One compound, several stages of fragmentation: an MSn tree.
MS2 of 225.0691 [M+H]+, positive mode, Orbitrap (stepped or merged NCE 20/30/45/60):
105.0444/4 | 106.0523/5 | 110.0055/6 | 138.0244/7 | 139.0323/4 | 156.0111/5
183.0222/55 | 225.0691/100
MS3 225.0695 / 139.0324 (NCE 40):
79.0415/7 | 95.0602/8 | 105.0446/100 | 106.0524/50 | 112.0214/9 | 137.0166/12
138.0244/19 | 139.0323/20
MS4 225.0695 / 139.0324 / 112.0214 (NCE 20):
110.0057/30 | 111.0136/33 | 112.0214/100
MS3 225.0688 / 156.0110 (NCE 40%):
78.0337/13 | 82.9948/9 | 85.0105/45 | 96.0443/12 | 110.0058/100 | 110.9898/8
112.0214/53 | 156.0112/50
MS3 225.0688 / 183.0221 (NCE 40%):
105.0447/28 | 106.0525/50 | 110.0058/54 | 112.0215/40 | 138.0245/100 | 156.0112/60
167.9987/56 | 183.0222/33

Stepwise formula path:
C10H13N2O2S+, minus C4H6O2 gives C6H7N2S+, minus CHN gives C5H6NS+
C10H13N2O2S+, minus C3H6 gives C7H7N2O2S+
FORMULA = C10H12N2O2S
SMILES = CC(C)c1nn(C)c2sc(C(=O)O)cc12
NAME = 1-methyl-3-(propan-2-yl)-1H-thieno[2,3-c]pyrazole-5-carboxylic acid
